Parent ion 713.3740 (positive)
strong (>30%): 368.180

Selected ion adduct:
[2M+Na]+
What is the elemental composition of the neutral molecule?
C16H23N7O2
Anyone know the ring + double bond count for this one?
9
Which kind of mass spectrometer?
Bruker timsTOF Pro 2
CE:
20 eV
CCS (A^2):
243.7
